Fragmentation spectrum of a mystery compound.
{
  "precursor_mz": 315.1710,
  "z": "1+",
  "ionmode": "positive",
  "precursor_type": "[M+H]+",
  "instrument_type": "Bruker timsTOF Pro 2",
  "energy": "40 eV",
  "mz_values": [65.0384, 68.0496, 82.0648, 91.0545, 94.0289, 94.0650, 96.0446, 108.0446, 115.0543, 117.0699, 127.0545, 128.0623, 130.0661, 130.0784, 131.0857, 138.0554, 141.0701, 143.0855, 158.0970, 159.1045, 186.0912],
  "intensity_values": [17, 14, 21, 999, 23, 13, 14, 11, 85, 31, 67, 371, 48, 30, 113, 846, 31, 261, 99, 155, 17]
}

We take [M+H]+, so the intact neutral weighs 315.1710 - 1.0073 = 314.1637 Da.
Searched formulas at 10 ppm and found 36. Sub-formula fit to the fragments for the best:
C18H22N2O3 +2.2 ppm, 100%
C12H23N6O2P +5.5 ppm, 97%
C11H19FN8O2 +7.1 ppm, 97%
Result: C18H22N2O3 explains the most MS/MS signal at +2.2 ppm, RDBE 9.
Main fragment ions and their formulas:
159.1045 C11H13N+, loss of C7H10NO3
158.0970 C11H12N+, loss of C7H11NO3
143.0855 C11H11+, loss of C7H12N2O3
138.0554 C7H8NO2+, loss of C11H15NO
131.0857 C10H11+, loss of C8H12N2O3
128.0623 C10H8+, loss of C8H15N2O3
127.0545 C10H7+, loss of C8H16N2O3
115.0543 C9H7+, loss of C9H16N2O3
91.0545 C7H7+, loss of C11H16N2O3
Each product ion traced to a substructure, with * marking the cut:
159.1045 *CC1(c2ccccc2)CCN(*)C1
158.0970 *CC1(c2ccccc2)CCN(*)C1
138.0554 *C(=O)c1cc(C(C)C)on1
Compound: C(C)(C)c1cc(C(=O)N2CCC(CO)(c3ccccc3)C2)no1; Formula: C18H22N2O3
